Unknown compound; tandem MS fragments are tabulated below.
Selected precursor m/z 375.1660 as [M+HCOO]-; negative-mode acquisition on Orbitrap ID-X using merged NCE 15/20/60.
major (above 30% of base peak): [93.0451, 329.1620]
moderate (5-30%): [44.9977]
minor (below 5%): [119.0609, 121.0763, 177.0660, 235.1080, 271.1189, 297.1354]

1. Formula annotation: C17H22N4O3
2. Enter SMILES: COCCOc1cc(CNC(=O)C2CCc3nc[nH]c3C2)ccn1
